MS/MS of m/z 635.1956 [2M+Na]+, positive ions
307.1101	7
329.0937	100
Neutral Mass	306.1038
Formula	C15H18N2O3S
Instrument	Bruker timsTOF Pro 2
Collision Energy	20 eV
Ccs	235.8
